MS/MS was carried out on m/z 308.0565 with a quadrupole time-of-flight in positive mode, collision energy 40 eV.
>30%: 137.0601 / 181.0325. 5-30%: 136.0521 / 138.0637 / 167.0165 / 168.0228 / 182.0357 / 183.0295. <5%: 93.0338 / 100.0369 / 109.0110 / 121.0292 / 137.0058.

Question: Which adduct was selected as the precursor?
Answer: [M+H]+
Question: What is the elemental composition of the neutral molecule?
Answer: C12H12F3NO3S
Question: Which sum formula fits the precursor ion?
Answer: C12H13F3NO3S+
Question: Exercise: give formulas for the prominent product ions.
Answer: 167.0165 C8H7O2S+, 137.0601 C8H9O2+, 137.0058 C7H5OS+, 136.0521 C8H8O2+, 100.0369 C2H5F3N+
Question: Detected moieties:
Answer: amide; thioether; benzene ring; trifluoromethyl
Question: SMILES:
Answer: O=C(CSc1ccc2c(c1)OCCO2)NCC(F)(F)F
